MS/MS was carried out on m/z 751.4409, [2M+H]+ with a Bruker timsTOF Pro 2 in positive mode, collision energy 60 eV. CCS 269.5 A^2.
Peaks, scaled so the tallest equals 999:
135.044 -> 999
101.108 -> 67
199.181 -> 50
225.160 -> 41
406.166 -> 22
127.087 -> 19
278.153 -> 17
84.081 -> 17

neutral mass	375.2158
precursor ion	C40H59N6O8+
fragments	199.181 C11H23N2O+; 135.044 C8H7O2+; 101.108 C5H13N2+
diagnostic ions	135.044 = methylenedioxybenzyl or methoxybenzoyl
formula	C20H29N3O4
rdbe	8
groups	amide, urea, benzene ring, piperidine
smiles	CCC(CC)C(=O)N1CCC(NC(=O)NCc2ccc3c(c2)OCO3)CC1
